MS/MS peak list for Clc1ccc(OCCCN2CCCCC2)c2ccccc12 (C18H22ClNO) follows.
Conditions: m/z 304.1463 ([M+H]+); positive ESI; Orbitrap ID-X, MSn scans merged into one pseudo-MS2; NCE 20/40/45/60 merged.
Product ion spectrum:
55.0542:189 70.0650:99 98.0963:999 126.1276:149 128.0619:241 184.0883:213 191.0258:174 304.1463:242
